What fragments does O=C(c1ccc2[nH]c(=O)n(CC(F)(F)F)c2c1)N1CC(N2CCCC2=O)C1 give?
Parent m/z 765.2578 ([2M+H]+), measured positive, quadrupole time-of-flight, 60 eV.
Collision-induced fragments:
- +++ over 30%: 124.0759 [C7H10NO+]	142.0873
- ++ 5 to 30%: 98.0590 [C5H8NO+]	143.0854	243.0323
- + up to 5%: 112.0754 [C6H10NO+]
